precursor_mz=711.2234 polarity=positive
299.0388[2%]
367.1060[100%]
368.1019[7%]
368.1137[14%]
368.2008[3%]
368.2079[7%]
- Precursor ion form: [2M+Na]+
- Molecular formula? C13H20N4O5S
- Identify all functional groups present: amide; sulfonamide; pyrimidine
- Which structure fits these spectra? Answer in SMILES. Cn1cc(S(=O)(=O)N(CC(N)=O)C2CCCC2)c(=O)n(C)c1=O
- Instrument: Bruker timsTOF Pro 2
- CE: stepped 20/40/60 eV
- CCS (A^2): 255.1
